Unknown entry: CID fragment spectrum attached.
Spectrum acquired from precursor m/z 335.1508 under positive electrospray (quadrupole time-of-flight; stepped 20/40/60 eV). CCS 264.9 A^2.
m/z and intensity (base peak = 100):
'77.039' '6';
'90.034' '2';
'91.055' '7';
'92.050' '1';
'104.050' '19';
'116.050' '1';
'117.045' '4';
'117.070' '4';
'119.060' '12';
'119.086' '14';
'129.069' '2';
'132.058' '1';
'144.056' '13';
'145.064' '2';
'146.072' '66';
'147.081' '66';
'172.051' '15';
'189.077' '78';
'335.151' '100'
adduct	[M+H]+
formula	C19H18N4O2
smiles	N(C(=O)c1ccc(-c2ncn[nH]2)cc1)C1CCOc2c(C)cccc21
name	N-[(4S)-8-methyl-3,4-dihydro-2H-1-benzopyran-4-yl]-4-(1H-1,2,4-triazol-5-yl)benzamide
